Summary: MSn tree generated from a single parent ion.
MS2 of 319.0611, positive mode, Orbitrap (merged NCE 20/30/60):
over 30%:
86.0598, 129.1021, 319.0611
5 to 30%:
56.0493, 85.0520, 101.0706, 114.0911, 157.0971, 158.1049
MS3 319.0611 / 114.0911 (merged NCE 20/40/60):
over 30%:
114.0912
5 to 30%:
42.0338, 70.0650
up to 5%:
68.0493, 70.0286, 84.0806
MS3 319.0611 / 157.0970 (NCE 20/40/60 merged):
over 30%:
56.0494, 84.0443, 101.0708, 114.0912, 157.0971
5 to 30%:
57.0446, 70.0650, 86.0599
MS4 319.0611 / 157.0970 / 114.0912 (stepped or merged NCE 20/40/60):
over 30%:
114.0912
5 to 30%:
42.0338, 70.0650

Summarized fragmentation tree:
C13H17Cl2N2O3+, minus C6H4Cl2O gives C7H13N2O2+, minus CHNO gives C6H12NO+
adduct	[M+H]+
formula	C13H16Cl2N2O3
smiles	CC(Oc1ccc(Cl)cc1Cl)C(=O)NN1CCOCC1
